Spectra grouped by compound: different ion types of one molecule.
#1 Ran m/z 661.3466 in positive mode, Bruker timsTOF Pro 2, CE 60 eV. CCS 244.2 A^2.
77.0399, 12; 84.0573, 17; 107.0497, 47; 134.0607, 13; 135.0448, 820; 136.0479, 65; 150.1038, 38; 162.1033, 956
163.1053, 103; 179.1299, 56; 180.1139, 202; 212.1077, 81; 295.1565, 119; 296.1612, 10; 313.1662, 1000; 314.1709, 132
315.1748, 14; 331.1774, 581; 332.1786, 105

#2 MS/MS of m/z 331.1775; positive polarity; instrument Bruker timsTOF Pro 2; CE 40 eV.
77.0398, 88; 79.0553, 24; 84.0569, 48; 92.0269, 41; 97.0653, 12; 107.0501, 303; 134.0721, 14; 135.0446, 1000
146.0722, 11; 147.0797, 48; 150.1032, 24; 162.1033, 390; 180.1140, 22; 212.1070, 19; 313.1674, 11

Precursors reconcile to 330.1697 from 661.3466 as [2M+H]+, 330.1702 from 331.1775 as [M+H]+.
{"formula": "C17H22N4O3", "fragments": "from the [2M+H]+ precursor, 331.1774 C17H23N4O3+, 313.1662 C17H21N4O2+, 180.1139 C9H14N3O+, 162.1033 C9H12N3+, 135.0448 C8H7O2+", "smiles": "COc1cccc(C(=O)NCC2CC(c3nncn3C)CC2O)c1"}
